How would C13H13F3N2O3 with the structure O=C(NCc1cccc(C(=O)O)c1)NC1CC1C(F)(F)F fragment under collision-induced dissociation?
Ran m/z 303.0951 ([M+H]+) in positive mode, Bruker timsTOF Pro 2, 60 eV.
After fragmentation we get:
- high [> 30 %]: 77.0395, 79.0550, 86.0410, 89.0392, 107.0496, 135.0446
- mid [5–30 %]: 91.0547, 106.0468, 109.0268, 117.0341
Ion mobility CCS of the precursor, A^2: 165.1
